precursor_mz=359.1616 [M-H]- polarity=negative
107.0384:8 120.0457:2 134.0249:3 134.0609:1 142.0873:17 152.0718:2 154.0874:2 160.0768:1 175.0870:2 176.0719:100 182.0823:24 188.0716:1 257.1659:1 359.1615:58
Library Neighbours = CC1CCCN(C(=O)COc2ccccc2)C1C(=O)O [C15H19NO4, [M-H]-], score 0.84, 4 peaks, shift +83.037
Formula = C19H24N2O5
Precursor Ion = C19H23N2O5-
Fragments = 182.0823 C9H12NO3-; 176.0719 C10H10NO2-; 142.0873 C7H12NO2-
Groups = carboxylic acid; amide; lactam; benzene ring
Name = 1-{2-[4-(2-oxopyrrolidin-1-yl)phenoxy]acetamido}cyclohexane-1-carboxylic acid
Smiles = C1CCC(NC(=O)COc2ccc(N3CCCC3=O)cc2)(C(=O)O)CC1
Instrument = Bruker timsTOF Pro 2
Collision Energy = 20/40/60 eV combined
Ccs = 193.1
